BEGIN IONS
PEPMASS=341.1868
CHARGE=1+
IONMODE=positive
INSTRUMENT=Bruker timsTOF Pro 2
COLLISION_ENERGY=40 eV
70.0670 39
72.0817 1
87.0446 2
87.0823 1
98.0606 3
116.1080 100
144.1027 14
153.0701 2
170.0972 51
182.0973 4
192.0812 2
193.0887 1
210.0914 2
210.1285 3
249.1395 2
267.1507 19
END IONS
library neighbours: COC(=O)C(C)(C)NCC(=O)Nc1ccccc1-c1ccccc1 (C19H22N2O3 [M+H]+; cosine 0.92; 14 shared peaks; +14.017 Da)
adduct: [M+H]+
neutral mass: 340.1787
formula: C20H24N2O3
precursor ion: C20H25N2O3+
fragments: 267.1507 C17H19N2O+; 182.0973 C13H12N+; 170.0972 C12H12N+; 144.1027 C7H14NO2+; 116.1080 C6H14NO+; 70.0670 C4H8N+
smiles: CCOC(=O)C(C)(C)NCC(=O)Nc1ccccc1-c1ccccc1
